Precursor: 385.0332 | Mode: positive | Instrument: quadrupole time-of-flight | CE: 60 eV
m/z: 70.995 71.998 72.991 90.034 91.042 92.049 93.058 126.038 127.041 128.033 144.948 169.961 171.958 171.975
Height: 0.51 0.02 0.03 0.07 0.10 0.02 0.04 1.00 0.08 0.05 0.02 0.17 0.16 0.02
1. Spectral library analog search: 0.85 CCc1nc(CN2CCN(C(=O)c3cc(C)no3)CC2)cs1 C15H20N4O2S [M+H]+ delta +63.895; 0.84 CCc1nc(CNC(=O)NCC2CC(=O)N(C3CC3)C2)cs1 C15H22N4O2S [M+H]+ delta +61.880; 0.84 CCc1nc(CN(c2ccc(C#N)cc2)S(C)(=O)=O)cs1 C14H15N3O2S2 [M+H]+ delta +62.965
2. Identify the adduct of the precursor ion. [M+H]+
3. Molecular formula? C14H17BrN4O2S
4. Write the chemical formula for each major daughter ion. 169.961 C6H5BrN+, 126.038 C6H8NS+, 93.058 C6H7N+, 91.042 C6H5N+, 90.034 C6H4N+
5. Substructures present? methoxy; urea; pyridine; thiazole; aryl bromide
6. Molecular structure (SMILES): CCc1nc(CNC(=O)NCc2cc(Br)cnc2OC)cs1
